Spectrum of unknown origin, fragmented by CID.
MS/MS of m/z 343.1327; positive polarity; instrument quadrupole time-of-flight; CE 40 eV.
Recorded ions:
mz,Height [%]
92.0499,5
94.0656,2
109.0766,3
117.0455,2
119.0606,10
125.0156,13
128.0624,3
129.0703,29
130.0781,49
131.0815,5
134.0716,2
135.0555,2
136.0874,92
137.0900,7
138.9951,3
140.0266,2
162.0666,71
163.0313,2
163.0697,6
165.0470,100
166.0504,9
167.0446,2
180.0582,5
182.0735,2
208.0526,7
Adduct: [M+H]+
Neutral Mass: 342.1247
Formula: C18H19ClN4O
Groups: urea; benzene ring; pyrrolidine; aryl chloride
Name: 2-(4-chlorophenyl)-N-(6-cyclopropylpyridazin-3-yl)pyrrolidine-1-carboxamide
Smiles: C1CCN(C(=O)Nc2ccc(C3CC3)nn2)C1c1ccc(Cl)cc1
